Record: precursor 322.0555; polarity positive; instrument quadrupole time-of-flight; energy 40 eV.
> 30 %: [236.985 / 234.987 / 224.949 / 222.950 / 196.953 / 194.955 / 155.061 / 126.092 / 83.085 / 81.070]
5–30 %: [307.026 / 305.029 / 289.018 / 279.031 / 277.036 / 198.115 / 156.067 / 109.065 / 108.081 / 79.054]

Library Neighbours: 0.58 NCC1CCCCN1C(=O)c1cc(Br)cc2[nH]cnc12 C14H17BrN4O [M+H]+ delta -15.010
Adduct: [M+H]+
Formula: C14H16BrN3O
Precursor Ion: C14H17BrN3O+
Smiles: N#Cc1cc(Br)ccc1NC1CCCC(C(N)=O)C1
